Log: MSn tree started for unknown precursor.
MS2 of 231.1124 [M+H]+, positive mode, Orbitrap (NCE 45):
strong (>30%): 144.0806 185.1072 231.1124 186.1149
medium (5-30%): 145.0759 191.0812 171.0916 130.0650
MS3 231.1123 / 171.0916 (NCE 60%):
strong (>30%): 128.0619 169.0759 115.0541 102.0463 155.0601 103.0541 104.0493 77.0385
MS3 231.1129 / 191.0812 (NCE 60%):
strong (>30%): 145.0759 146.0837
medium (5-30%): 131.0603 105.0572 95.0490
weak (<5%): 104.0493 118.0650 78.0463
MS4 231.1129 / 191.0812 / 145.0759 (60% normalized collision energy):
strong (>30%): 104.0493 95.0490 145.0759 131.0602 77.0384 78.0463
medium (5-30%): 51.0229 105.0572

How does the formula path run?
C13H15N2O2+, minus C2H4O2 gives C11H11N2+
C13H15N2O2+, minus C3H4 gives C10H11N2O2+, minus CH2O2 gives C9H9N2+
Question: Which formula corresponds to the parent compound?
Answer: C13H14N2O2
Question: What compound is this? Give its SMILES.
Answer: Cc1cc(C)nn1-c1ccc(CC(=O)O)cc1
